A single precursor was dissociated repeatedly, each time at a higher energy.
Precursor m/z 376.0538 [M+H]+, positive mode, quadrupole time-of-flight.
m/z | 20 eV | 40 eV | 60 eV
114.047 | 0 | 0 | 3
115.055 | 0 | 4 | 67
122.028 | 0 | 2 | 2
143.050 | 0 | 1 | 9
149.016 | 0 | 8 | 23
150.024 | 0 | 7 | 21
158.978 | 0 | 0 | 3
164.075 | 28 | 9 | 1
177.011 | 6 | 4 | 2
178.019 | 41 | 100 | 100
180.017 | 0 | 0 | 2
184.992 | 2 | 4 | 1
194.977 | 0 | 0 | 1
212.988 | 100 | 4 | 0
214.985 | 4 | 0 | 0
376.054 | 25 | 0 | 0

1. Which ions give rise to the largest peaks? 212.988 C10H7Cl2O+, 164.075 C6H14NO2S+, 150.024 C4H8NO3S+, 149.016 C9H6Cl+, 115.055 C9H7+
2. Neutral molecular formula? C16H19Cl2NO3S
3. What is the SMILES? CC1CCN(C(=O)C2CC2c2ccc(Cl)c(Cl)c2)CCS1(=O)=O
4. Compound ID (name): 4-[2-(3,4-dichlorophenyl)cyclopropanecarbonyl]-7-methyl-1lambda6,4-thiazepane-1,1-dione
